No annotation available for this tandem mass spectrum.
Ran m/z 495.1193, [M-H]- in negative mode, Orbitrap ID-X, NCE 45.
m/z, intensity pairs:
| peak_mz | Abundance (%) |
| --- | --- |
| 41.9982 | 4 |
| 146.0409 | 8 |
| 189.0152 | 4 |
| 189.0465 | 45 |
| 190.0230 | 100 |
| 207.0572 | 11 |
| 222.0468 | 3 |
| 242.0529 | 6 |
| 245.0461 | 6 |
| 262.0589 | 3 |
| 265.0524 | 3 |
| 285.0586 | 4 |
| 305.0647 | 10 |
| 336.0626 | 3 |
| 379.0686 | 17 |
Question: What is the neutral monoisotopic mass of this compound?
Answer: 496.1271
Question: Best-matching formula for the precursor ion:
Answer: C24H15F4N6O2-
Question: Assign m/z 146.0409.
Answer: C9H5FN-
Question: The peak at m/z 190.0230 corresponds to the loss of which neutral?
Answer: C18H12FN3O
Question: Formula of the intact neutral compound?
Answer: C24H16F4N6O2
Question: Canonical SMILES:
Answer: Cc1c(NC(=O)c2cc(C(N)=O)nc3cc(F)ccc23)c(C(F)(F)F)nn1Cc1ccc(C#N)cc1
